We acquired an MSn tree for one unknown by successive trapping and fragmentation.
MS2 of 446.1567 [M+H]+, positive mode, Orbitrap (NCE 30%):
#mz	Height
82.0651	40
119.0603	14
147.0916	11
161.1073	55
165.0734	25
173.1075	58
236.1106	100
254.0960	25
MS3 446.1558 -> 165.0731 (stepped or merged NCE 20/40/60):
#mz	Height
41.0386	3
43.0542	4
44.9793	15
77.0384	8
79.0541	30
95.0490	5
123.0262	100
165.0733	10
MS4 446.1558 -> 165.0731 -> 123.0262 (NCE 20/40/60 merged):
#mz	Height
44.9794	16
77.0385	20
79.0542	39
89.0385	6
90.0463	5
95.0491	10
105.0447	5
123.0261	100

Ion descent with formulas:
C22H28N3O3S2+ -(C12H15N3O3S)-> C10H13S+ -(C3H6)-> C7H7S+
formula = C22H27N3O3S2
smiles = CC(C)Sc1ccc(CC(=O)NCCN2c3ccccc3N(C3CC3)S2(=O)=O)cc1
